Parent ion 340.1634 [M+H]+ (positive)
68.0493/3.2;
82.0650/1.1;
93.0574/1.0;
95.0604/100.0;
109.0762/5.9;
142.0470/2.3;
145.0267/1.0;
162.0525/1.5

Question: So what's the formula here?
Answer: C17H20F3N3O
Question: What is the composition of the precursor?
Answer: C17H21F3N3O+
Question: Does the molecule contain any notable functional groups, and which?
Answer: amide; benzene ring; pyrazole; trifluoromethyl
Question: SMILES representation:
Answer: CC(C)N(C(=O)CCc1cnn(C)c1)c1cccc(C(F)(F)F)c1
Question: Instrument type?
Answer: Bruker timsTOF Pro 2
Question: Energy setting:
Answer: 60 eV
Question: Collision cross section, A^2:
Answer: 182.5
